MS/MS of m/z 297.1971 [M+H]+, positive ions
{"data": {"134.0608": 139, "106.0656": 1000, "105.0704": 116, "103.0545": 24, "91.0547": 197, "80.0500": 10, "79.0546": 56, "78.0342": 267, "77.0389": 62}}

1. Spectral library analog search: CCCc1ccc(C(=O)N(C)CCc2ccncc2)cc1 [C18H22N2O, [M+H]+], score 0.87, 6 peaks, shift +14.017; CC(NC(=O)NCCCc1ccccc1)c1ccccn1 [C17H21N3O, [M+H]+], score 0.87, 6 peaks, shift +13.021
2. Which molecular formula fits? C19H24N2O
3. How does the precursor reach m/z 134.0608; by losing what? C11H17N
4. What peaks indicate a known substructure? 77.0389 = phenyl
5. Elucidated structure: CC(NC(=O)CCc1ccccn1)C(C)(C)c1ccccc1
6. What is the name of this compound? N-(3-methyl-3-phenylbutan-2-yl)-3-(pyridin-2-yl)propanamide
7. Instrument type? Bruker timsTOF Pro 2
8. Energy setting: 60 eV
9. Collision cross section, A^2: 172.7
